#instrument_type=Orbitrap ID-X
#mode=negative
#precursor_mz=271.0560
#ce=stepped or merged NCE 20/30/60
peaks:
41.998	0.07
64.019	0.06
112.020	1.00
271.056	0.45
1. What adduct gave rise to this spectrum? [M-H]-
2. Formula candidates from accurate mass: C11H13FN2O3S (+0.7 ppm), C12H17O3PS (-1.2 ppm), C6H14ClFN6OS (+3.8 ppm); 22 CHNOPSFCl formulas within 5 ppm
3. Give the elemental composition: C11H13FN2O3S
4. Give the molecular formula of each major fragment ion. 64.019 C4H2N-, 41.998 CNO-
5. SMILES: O=C(NS(=O)(=O)c1ccc(F)cn1)C1CCCC1
